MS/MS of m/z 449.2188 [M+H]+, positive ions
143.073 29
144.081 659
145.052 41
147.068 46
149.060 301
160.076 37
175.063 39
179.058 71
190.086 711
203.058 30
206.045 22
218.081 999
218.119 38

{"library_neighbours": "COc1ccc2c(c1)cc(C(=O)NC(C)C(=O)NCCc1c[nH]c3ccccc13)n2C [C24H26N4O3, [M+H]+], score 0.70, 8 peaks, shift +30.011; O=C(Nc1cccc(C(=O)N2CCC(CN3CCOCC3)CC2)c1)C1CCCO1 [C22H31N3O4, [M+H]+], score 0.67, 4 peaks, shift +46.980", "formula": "C25H28N4O4", "precursor_ion": "C25H29N4O4+", "fragments": "218.081 C12H12NO3+; 190.086 C11H12NO2+; 175.063 C10H9NO2+; 160.076 C10H10NO+; 147.068 C9H9NO+; 145.052 C9H7NO+; 144.081 C10H10N+", "groups": "amide, methoxy, benzene ring, indole", "smiles": "O(C)c1ccc(OC)c2c1cc(C(=O)NC(C)C(=O)NCCc1c[nH]c3ccccc13)n2C", "instrument": "Orbitrap ID-X", "collision_energy": "NCE 60"}
